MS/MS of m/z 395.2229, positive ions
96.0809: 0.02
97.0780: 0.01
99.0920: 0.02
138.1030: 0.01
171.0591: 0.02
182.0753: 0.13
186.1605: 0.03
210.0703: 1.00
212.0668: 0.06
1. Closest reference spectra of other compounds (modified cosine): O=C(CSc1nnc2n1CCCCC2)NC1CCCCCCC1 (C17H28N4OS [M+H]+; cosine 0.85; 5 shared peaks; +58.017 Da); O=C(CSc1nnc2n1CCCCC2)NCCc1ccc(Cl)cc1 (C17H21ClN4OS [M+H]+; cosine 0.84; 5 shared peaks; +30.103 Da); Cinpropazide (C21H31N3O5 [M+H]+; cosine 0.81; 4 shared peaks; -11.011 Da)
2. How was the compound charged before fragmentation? [M+H]+
3. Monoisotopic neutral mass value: 394.2151
4. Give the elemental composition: C18H30N6O2S
5. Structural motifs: amide; tertiary amine; thioether; piperazine
6. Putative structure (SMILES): C(=O)(CN1CCN(C(=O)CSc2nnc3n2CCCCC3)CC1)NC(C)C
7. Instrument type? Bruker timsTOF Pro 2
8. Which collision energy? 40 eV
9. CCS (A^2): 190.7
